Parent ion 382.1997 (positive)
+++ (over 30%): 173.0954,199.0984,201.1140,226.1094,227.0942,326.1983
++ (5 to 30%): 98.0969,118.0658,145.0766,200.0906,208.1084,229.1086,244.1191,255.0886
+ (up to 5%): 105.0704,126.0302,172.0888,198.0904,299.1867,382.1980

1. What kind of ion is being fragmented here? [M+H]+
2. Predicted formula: C19H23N7O2
3. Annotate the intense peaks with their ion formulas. 208.1084 C10H14N3O2+; 126.0302 C4H4N3O2+; 98.0969 C6H12N+
4. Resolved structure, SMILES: Cc1ccc(-c2nnn(Cc3nc(CC(=O)NC4CCCCC4)no3)n2)cc1
5. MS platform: Bruker timsTOF Pro 2
6. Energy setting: 20 eV
7. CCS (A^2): 198.8
